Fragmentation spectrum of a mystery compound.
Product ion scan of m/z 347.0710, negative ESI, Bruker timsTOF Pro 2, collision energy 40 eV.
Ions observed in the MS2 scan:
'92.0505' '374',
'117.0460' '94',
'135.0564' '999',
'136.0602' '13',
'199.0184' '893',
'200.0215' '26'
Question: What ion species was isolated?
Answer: [M-H]-
Question: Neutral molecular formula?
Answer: C16H16N2O5S
Question: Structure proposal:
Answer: NC(=O)c1ccc(S(=O)(=O)NCC(C(=O)O)c2ccccc2)cc1
